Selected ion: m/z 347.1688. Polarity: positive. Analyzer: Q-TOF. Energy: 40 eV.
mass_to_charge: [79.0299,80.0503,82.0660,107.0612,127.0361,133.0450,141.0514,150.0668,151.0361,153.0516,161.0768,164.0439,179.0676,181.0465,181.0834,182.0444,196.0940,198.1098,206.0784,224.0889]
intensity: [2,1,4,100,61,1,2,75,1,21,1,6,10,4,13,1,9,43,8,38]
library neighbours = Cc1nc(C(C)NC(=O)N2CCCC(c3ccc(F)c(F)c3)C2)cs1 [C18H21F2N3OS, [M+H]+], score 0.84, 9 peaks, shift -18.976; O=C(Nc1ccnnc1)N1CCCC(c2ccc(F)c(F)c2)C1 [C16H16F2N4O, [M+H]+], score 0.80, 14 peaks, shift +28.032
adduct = [M+H]+
formula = C18H20F2N4O
precursor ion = C18H21F2N4O+
fragments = 198.1098 C11H14F2N+; 150.0668 C7H8N3O+; 127.0361 C7H5F2+
rdbe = 10
smiles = O=C(NCCc1cnccn1)N1CCCC(c2ccc(F)c(F)c2)C1
